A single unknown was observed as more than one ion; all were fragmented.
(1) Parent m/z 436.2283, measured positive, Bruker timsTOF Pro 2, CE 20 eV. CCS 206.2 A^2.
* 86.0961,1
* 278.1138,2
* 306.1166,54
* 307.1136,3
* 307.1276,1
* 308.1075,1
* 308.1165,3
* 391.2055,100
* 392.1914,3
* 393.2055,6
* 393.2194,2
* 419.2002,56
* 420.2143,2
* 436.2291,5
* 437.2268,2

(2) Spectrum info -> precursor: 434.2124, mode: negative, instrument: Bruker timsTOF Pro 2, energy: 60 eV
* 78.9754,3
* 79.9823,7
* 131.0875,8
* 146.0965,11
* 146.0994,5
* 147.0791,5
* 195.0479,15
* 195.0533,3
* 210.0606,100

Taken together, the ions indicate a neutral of 435.2210 from 436.2283 as [M+H]+; 435.2197 from 434.2124 as [M-H]-.
{"formula": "C22H33N3O4S", "fragments": "from the [M-H]- precursor, 210.0606 C10H12NO2S-, 195.0479 C10H11O2S-, 131.0875 C10H11-, 79.9823 H2NO2S-", "smiles": "CC(C)(C)C(NC(=O)C1CCN(S(=O)(=O)c2ccc3c(c2)CCCC3)CC1)C(N)=O"}
